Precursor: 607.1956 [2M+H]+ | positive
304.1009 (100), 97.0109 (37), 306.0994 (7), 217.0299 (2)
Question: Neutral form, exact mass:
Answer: 303.0929
Question: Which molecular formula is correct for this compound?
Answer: C16H17NO3S
Question: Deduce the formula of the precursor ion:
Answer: C32H35N2O6S2+
Question: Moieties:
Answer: amide; alcohol; benzene ring; pyrrolidine; thiophene
Question: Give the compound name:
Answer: (3R)-1-{3-[(thiophen-2-yl)methoxy]benzoyl}pyrrolidin-3-ol
Question: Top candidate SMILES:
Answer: c1ccc(OCc2cccs2)cc1C(=O)N1CCC(O)C1
Question: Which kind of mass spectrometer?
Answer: Bruker timsTOF Pro 2
Question: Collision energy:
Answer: stepped 20/40/60 eV
Question: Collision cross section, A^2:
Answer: 237.2
